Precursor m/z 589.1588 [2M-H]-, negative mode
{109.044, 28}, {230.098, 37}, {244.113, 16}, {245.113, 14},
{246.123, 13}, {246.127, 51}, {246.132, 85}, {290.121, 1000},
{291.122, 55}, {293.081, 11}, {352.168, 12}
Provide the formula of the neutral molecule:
C12H14ClN5O2
Key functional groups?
pyrimidine; aryl chloride
Structural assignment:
Cc1noc(C2OCCC2CNc2ncc(Cl)cn2)n1
Instrument:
Bruker timsTOF Pro 2
Energy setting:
stepped 20/40/60 eV
CCS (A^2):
231.8
